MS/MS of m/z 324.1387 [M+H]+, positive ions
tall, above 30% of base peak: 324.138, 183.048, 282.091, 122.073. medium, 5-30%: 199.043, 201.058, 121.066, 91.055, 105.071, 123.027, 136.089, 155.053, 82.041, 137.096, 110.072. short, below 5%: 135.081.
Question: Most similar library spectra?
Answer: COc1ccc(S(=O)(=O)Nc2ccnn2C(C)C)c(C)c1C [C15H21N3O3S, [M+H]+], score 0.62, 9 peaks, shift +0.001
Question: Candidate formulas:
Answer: C15H21N3O3S (+3.3 ppm), C8H21F3N5O3P (-6.2 ppm), C14H20F3NO4 (-9.3 ppm); 41 CHNOPSFCl formulas within 10 ppm
Question: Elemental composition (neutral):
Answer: C15H21N3O3S
Question: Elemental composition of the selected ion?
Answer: C15H22N3O3S+
Question: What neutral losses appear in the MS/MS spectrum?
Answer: C3H6 (propene) to 282.091
Question: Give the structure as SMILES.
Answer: N(c1cnn(C(C)C)c1)S(=O)(=O)c1ccc(OC)c(C)c1C
Question: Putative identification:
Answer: 4-methoxy-2,3-dimethyl-N-[1-(propan-2-yl)-1H-pyrazol-4-yl]benzene-1-sulfonamide
Question: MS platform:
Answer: Bruker timsTOF Pro 2
Question: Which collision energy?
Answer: 20/40/60 eV combined
Question: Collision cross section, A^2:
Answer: 182.2
